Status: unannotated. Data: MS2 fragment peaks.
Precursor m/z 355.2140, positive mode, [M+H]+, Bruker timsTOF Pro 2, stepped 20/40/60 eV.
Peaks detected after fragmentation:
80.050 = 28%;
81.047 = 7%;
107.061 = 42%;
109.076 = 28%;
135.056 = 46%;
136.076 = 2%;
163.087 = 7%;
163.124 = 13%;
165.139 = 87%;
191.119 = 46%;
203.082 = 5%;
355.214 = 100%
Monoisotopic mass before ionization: 354.2056. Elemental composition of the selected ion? C20H27N4O2+. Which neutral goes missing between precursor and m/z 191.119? C9H12N2O. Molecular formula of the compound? C20H26N4O2. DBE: 10. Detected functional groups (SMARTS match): amide, aniline nitrogen, benzene ring, pyrazole. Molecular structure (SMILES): CC(C)Cn1ncc(C(=O)Nc2ccc3c(c2)N(C)CCO3)c1C1CC1. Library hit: 5-cyclopropyl-N-(4-methyl-3,4-dihydro-2H-1,4-benzoxazin-6-yl)-1-(2-methylpropyl)-1H-pyrazole-4-carboxamide.
